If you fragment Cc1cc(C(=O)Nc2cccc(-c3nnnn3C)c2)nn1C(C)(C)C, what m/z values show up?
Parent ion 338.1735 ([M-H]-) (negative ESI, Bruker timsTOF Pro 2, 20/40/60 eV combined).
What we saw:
W [up to 5%]: 81.0457, 170.0723, 223.0501, 294.1362, 121.0766, 137.1083. M [5 to 30%]: 238.0740, 282.1110, 254.1049, 158.0359, 225.0791, 310.1683, 281.1419. S [over 30%]: 338.1736.
Ion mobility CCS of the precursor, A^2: 194.6
